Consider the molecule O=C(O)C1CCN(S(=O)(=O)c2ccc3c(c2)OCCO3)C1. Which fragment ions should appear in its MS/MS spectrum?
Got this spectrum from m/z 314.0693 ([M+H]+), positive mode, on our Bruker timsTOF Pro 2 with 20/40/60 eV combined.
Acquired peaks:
```text
- 77.039|0.05
- 79.018|0.07
- 98.060|0.08
- 107.013|0.90
- 135.045|1.00
- 151.039|0.14
- 163.051|0.09
- 199.006|0.68
- 216.103|0.84
- 268.064|0.06
- 296.059|0.66
- 314.070|0.16
```
CCS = 164.4
